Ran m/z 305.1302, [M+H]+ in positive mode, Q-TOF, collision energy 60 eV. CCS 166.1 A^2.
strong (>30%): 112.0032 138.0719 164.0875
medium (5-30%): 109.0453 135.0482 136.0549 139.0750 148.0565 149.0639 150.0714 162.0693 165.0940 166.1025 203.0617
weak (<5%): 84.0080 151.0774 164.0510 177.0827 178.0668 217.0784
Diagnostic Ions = 109.0453 = fluorobenzyl
Formula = C16H17FN2O3
Groups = amide; benzene ring; aryl fluoride
Smiles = CCOc1nc(C(=O)N2CCCc3ccc(F)c(C)c32)co1
